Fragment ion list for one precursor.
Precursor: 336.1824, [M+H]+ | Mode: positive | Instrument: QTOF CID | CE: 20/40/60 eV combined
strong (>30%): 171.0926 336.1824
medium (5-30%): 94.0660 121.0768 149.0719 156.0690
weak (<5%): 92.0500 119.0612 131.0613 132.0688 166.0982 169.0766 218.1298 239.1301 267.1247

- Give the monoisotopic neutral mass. 335.1746
- So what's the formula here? C19H21N5O
- RDB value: 12
- Which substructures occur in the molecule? amide; aniline nitrogen; benzene ring; pyridine; pyrrolidine; imidazole
- Best-matching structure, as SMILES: C1(c2nc3ccccc3[nH]2)CCCN1C(=O)c1ccnc(NCC)c1
